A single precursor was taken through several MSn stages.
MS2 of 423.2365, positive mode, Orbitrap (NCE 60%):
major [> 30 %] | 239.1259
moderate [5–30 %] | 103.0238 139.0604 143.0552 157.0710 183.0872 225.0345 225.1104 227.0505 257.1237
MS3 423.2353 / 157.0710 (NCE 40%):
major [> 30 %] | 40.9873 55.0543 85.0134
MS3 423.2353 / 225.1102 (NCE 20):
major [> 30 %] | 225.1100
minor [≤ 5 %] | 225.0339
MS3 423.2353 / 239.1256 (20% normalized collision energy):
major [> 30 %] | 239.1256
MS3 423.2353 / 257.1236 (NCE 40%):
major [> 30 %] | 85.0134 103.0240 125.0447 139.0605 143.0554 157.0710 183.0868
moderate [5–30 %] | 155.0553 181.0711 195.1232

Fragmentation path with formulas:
C21H36NaO7+, minus C11H18O3 gives C10H18NaO4+
C21H36NaO7+, minus C10H16O3 gives C11H20NaO4+
- Precursor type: [M+Na]+
- Top-ranked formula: C21H36O7
- Deduced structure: O=C(OC(C)CC1CCC(C(C)C(=O)O)O1)C(C)C1CCC(CC(O)CC)O1
- Library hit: Bonactin
